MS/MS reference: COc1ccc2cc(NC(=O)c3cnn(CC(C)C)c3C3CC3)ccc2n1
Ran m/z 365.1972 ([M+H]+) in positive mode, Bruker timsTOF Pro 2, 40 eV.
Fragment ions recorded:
strong (>30%): 365.1987 201.0669 191.1184
medium (5-30%): 309.1358 176.0732 175.0874 163.1239 160.0642 135.0562 107.0614
weak (<5%): 335.1509 321.1352 186.0432 169.0406 161.0480 80.0506
Ion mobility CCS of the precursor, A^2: 199.6
